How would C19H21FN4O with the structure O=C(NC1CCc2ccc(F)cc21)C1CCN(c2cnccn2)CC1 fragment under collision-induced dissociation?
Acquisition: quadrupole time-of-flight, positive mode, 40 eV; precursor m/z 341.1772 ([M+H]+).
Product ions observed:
<5% at m/z 71.061,81.045,82.053,109.046,110.060,123.092,133.045,134.072,145.077,206.117.
5-30% at m/z 82.065,108.056,115.055,162.103,190.098,207.124,341.176.
>30% at m/z 135.061.
Collision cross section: 173.1
